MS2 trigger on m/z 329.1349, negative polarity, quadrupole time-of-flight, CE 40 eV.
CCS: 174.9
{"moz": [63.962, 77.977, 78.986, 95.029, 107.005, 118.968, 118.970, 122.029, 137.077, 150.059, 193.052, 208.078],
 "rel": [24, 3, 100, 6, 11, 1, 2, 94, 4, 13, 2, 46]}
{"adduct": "[M-H]-", "candidate_formulas": "C15H23FN2O3S (+2.5 ppm), C12H21F3N2O5 (+5.8 ppm), C20H23FOS (-9.7 ppm); 58 CHNOPSFCl formulas within 10 ppm", "formula": "C15H23FN2O3S", "fragments": "122.029 C3H8NO2S-, 78.986 CH3O2S-, 63.962 O2S-", "name": "2-(diethylsulfamoyl)-N-[2-(3-fluorophenyl)propan-2-yl]acetamide", "smiles": "CCN(CC)S(=O)(=O)CC(=O)NC(C)(C)c1cccc(F)c1"}
